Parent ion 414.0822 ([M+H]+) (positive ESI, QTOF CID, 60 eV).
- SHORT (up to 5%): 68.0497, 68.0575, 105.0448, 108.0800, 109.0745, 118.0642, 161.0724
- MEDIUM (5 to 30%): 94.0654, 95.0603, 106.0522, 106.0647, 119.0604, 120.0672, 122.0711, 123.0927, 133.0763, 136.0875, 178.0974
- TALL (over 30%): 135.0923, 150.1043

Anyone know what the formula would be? C20H20BrN3O2
Proposed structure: Cn1ncc2c1CCCC2NC(=O)COc1ccc2ccccc2c1Br
